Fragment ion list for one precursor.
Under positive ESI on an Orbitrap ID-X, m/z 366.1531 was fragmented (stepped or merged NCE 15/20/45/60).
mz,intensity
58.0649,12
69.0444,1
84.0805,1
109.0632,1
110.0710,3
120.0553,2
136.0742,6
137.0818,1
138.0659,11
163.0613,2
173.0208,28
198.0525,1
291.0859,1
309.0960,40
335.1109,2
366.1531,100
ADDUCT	[M+H]+
NEUTRAL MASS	365.1463
FRAGMENTS	309.0960 C14H12F3N4O+; 173.0208 C8H4F3O+; 136.0742 C6H8N4+; 58.0649 C3H8N+
FORMULA	C17H18F3N5O
RDBE	10
GROUPS	amide; tertiary amine; aniline nitrogen; benzene ring; piperazine; pyrimidine; trifluoromethyl
SMILES	CN1CCN(c2ncc(NC(=O)c3ccc(C(F)(F)F)cc3)cn2)CC1
